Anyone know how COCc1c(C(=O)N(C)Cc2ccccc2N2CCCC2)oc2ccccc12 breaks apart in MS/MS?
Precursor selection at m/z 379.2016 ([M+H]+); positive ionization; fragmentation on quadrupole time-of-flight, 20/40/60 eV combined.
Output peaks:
INTENSE (30-100%): 160.113 | MODERATE (5-30%): 91.055; 118.066 | FAINT (0-5%): 158.097; 189.055; 379.202
CCS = 188.0
